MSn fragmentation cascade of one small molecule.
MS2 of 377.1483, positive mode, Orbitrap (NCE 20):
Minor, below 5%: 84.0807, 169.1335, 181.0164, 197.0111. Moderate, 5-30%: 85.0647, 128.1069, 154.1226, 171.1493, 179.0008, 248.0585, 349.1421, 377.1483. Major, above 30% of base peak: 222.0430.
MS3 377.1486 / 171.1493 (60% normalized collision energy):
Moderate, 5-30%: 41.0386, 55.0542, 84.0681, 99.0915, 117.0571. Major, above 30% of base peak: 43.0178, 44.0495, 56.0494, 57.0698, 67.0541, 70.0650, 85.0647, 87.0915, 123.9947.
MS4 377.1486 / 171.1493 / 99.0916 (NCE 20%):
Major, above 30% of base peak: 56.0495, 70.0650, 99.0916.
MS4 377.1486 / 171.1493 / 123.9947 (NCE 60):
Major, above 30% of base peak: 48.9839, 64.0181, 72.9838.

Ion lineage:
C17H22ClN6O2+, minus C8H3ClN4O gives C9H19N2O+, minus C4H8O gives C5H11N2+
1. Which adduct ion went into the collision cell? [M+H]+
2. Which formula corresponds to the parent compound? C17H21ClN6O2
3. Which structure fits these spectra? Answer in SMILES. N1(CC2CCCO2)CCN(C(=O)c2cc(Cl)ccc2-n2cnnn2)CC1
4. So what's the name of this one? 1-[5-chloro-2-(1H-1,2,3,4-tetrazol-1-yl)benzoyl]-4-[(oxolan-2-yl)methyl]piperazine
